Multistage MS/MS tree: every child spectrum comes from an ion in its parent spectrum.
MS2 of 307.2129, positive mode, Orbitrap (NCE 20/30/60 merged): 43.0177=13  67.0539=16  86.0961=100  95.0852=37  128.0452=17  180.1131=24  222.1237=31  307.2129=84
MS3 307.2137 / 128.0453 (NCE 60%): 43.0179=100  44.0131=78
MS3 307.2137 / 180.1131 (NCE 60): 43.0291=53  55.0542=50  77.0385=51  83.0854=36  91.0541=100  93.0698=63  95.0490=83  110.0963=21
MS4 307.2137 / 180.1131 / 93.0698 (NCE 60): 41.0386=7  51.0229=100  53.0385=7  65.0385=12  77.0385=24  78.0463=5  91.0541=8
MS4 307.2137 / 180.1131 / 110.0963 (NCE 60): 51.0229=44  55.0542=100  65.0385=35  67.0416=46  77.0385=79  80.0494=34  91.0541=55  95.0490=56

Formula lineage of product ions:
C16H27N4O2+, minus C12H21N gives C4H6N3O2+
C16H27N4O2+, minus C7H13NO gives C9H14N3O+, minus C2H5N3O gives C7H9+
C16H27N4O2+, minus C7H13NO gives C9H14N3O+, minus C2H2N2O gives C7H12N+
1. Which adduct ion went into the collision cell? [M+H]+
2. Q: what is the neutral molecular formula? C16H26N4O2
3. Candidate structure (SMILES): Cc1nc(C(=O)NCC2(N3CCCCC3)CCCCC2)no1
